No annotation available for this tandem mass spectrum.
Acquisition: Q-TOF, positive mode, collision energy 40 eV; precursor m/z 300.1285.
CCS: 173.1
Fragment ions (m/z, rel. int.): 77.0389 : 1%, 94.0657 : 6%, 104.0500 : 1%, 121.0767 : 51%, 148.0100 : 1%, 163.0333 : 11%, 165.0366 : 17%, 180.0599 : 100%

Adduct [M+H]+ -> M = 300.1285 - 1.0073 = 299.1212 Da
Mass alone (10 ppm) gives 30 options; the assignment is C15H17N5S, error +2.5 ppm, RDBE 10.
Annotated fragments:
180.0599 C8H10N3S+, loss of C7H8N2
165.0366 C7H7N3S+, loss of C8H11N2
163.0333 C8H7N2S+, loss of C7H11N3
121.0767 C7H9N2+, loss of C8H9N3S
94.0657 C6H8N+, loss of C9H10N4S
The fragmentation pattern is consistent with N(c1ncnc2sc(CC)cc12)C1CCCc2cn[nH]c21, formula C15H17N5S.
